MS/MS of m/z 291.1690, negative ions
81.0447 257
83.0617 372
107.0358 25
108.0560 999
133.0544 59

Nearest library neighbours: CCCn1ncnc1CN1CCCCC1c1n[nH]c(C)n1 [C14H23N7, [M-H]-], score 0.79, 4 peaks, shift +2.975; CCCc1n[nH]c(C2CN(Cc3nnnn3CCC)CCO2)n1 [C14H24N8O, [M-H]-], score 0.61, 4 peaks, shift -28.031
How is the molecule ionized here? [M-H]-
Neutral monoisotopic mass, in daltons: 292.1760
Write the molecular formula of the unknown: C12H20N8O
Proposed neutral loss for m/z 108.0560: C7H13N5O
Anyone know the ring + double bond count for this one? 7
Report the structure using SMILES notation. CCCn1nnnc1CN1CCOC(c2nc(C)n[nH]2)C1
Instrument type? Bruker timsTOF Pro 2
CE: 60 eV
Collision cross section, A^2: 174.5
